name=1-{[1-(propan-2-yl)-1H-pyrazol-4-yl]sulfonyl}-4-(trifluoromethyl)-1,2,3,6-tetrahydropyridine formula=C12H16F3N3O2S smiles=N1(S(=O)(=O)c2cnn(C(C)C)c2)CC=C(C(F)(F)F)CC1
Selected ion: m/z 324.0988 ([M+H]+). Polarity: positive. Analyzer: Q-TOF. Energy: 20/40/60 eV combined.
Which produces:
# high (> 30 %)
130.9915 [C3H3N2O2S+], 282.0524 [C9H11F3N3O2S+], 324.0993 [C12H17F3N3O2S+]
# mid (5–30 %)
80.0501, 130.0467 [C6H6F2N+], 132.0623 [C6H8F2N+], 148.0371 [C6H5F3N+], 150.0528 [C6H7F3N+], 152.0684 [C6H9F3N+], 160.0179, 262.0462 [C9H10F2N3O2S+]
# low (≤ 5 %)
68.0376 [C3H4N2+], 82.0656 [C5H8N+], 83.0268, 85.0409, 112.0560 [C6H7FN+], 131.0543, 133.0072 [C3H5N2O2S+]
CCS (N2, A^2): 167.3
